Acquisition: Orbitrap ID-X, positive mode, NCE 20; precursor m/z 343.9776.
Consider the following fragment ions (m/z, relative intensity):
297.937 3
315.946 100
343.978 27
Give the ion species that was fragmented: [M+H]+. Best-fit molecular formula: C12H10INO3. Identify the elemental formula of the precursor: C12H11INO3+. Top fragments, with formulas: 315.946 C10H7INO3+. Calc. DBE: 8. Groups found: ester; benzene ring; pyridine. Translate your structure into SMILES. Ic1cccc2c(=O)c(C(=O)OCC)c[nH]c12.
